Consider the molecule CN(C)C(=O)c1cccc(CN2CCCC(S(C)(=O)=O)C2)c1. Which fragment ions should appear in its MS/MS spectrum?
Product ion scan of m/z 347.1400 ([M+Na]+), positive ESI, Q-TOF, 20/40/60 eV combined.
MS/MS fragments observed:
strong (>30%): 347.143
medium (5-30%): 108.045 119.073 134.062 136.077 162.091 184.044 196.045
weak (<5%): 89.042 93.034 115.055 117.059 118.065 134.057 198.056 254.142
CCS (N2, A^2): 148.0
